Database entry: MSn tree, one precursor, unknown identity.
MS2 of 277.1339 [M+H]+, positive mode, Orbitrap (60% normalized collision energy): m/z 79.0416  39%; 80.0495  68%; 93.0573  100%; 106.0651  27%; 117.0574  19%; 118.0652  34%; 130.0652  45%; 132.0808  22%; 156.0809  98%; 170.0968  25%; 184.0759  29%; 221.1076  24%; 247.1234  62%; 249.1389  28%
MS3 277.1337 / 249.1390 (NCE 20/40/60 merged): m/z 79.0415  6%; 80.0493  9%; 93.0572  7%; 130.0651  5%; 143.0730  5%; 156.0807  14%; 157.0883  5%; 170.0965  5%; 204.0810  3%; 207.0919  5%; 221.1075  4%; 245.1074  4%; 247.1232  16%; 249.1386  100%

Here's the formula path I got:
C18H17N2O+, minus CO gives C17H17N2+
Formula	C18H16N2O
Smiles	O=C1C(=Cc2ccncc2)CCCC1=Cc1ccncc1
Name	SC66
